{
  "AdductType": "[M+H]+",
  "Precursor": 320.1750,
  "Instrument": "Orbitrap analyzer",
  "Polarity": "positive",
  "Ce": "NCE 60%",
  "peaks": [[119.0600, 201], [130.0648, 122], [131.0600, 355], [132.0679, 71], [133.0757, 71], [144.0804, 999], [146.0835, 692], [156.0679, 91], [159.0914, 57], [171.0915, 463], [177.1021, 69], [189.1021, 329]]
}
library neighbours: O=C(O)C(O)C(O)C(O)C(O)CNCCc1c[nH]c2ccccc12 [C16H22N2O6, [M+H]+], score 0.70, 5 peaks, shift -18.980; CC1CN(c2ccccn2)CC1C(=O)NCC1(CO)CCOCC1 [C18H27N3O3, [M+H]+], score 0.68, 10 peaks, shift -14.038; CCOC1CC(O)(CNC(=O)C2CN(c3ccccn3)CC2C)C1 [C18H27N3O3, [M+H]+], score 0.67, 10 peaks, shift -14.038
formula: C20H21N3O
fragments: 189.1021 C11H13N2O+; 171.0915 C11H11N2+; 146.0835 C9H10N2+; 144.0804 C10H10N+; 131.0600 C8H7N2+
diagnostic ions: 130.0648 = indolylmethyl (quinolinium)
smiles: c12ccccc1nc(Cc1c(C)[nH]c3ccccc13)n2CC(C)O
